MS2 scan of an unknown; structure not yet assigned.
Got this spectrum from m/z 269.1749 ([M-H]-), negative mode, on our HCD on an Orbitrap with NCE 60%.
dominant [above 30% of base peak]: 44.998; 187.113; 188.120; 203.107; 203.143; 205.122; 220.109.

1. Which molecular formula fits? C15H26O4
2. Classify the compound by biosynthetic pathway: Terpenoids > Sesquiterpenoids > Drimane sesquiterpenoids
3. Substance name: 12-Hydroxy-6-epi-albrassitriol
4. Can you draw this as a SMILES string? CC1(C)CCCC2(C)C1C(O)C=C(CO)C2(O)CO
5. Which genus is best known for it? Aspergillus
